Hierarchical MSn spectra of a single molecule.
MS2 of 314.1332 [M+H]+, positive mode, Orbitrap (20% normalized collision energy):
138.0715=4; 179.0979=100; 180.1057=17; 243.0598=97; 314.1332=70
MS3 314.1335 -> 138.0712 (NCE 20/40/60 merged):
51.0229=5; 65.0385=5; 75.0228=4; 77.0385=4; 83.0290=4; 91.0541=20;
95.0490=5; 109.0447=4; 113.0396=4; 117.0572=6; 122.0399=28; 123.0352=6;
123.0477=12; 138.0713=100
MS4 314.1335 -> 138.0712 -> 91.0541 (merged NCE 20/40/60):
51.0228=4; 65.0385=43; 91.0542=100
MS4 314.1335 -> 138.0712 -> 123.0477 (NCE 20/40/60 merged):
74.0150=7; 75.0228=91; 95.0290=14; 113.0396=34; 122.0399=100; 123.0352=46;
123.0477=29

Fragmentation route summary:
C14H21FN3O2S+ -(C6H12N2O2S)-> C8H9FN+ -(CH2FN)-> C7H7+
C14H21FN3O2S+ -(C6H12N2O2S)-> C8H9FN+ -(CH3)-> C7H6FN+
Q: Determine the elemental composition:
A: C14H20FN3O2S
Q: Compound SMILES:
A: O=S(=O)(N1CCCC1)N1CCN(c2ccccc2F)CC1
